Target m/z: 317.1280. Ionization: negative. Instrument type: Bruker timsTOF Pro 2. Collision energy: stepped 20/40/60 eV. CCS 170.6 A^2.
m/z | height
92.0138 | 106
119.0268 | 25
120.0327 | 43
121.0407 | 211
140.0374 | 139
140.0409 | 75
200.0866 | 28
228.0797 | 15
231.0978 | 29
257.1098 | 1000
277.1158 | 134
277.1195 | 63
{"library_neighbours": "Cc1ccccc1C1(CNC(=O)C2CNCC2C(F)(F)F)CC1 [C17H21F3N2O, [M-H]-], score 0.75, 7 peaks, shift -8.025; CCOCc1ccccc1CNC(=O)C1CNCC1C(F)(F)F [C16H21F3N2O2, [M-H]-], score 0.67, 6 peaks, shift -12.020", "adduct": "[M-H]-", "neutral_mass": "318.1355", "formula": "C15H18F4N2O", "smiles": "Cc1cc(F)ccc1CCNC(=O)C1CNCC1C(F)(F)F", "name": "(3S,4S)-N-[2-(4-fluoro-2-methylphenyl)ethyl]-4-(trifluoromethyl)pyrrolidine-3-carboxamide"}
